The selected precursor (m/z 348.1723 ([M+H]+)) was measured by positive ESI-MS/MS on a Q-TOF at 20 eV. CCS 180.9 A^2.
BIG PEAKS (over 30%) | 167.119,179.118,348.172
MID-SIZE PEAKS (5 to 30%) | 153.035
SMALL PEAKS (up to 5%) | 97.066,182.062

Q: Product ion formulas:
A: 179.118 C10H15N2O+; 153.035 C8H6FO2+
Q: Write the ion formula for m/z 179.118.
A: C10H15N2O+
Q: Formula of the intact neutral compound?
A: C18H22FN3O3
Q: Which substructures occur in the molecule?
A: amide, methoxy, benzene ring, pyrazole, aryl fluoride
Q: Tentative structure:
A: c1(F)c(OC)cccc1C(=O)NCC1CCCOC1c1ccnn1C
